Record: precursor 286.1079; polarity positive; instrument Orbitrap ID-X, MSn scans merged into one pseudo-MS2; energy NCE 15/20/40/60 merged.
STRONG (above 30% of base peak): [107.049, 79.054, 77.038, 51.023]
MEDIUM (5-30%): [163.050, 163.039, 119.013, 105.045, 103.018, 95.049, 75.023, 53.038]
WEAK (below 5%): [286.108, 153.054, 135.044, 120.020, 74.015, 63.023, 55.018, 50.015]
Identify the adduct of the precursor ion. [M+H-H2O]+. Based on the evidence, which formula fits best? C16H17NO5. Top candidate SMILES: COC(=O)c1ccc(C(=O)NCCC(O)c2ccco2)cc1.
